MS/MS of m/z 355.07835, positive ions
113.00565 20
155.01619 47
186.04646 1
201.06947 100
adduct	[M+H]+
neutral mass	354.0708
candidate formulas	C11H15FN2O10 (0.0 ppm), C13H18ClF2N2O3P (-0.3 ppm), C15H18N2O4S2 (+0.8 ppm), C10H13F3N6O3S (-3.2 ppm), C13H23O5PS2 (-3.9 ppm); 69 CHNOPSFCl formulas within 5 ppm
formula	C15H18N2O4S2
fragments	201.06947 C8H13N2O2S+, 155.01619 C7H7O2S+, 113.00565 C5H5OS+
groups	carboxylic acid, aniline nitrogen, sulfonamide, benzene ring, thiophene
smiles	CN(C)c1cccc(S(=O)(=O)NC(CC(=O)O)c2cccs2)c1
instrument	Orbitrap ID-X
collision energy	20% (normalized)
